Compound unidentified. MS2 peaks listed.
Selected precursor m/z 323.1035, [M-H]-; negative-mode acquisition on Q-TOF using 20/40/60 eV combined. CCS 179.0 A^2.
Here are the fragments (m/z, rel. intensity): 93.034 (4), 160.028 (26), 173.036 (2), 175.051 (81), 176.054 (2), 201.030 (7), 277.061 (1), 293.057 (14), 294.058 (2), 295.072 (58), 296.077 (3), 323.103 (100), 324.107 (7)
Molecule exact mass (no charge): 324.1110
Suggest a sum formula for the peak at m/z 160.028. C8H4N2O2-
What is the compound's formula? C18H16N2O4
Equivalents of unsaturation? 12
Candidate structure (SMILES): CCOc1ccccc1C(=O)Nc1ccc2c(c1)C(=O)N(C)C2=O
